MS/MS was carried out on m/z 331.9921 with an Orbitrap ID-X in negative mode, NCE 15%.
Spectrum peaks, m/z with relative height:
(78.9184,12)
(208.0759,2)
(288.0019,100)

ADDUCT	[M-H]-
FORMULA	C15H12BrNO3
PRECURSOR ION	C15H11BrNO3-
FRAGMENTS	288.0019 C14H11BrNO-, 78.9184 Br-
NEUTRAL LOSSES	CO2 (carbon dioxide) to 288.0019
CLASS	Benzenoids > Benzene and substituted derivatives > Benzophenones
SMILES	Nc1c(CC(=O)O)cccc1C(=O)c1ccc(Br)cc1
NAME	Bromfenac
